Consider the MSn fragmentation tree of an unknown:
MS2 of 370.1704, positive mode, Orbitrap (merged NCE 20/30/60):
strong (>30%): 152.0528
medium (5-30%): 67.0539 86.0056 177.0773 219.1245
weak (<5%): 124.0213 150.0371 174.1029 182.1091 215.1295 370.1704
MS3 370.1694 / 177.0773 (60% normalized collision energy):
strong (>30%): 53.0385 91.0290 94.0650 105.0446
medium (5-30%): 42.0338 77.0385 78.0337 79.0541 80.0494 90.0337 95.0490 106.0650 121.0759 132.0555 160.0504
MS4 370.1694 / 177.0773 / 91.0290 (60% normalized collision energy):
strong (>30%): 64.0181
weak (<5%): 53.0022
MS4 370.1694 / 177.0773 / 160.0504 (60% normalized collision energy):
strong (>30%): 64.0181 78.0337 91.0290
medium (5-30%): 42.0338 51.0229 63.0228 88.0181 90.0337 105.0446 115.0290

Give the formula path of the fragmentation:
C19H24N5OS+, minus C11H15NS gives C8H9N4O+, minus H3N gives C8H6N3O+
Name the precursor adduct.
[M+H]+
Which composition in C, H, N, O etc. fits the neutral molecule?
C19H23N5OS
Compound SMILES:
n1cc2c(C(=O)NC3(c4nccs4)CCCC3)cc(C)nc2n1C(C)C
What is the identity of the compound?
6-methyl-1-(propan-2-yl)-N-[1-(1,3-thiazol-2-yl)cyclopentyl]-1H-pyrazolo[3,4-b]pyridine-4-carboxamide
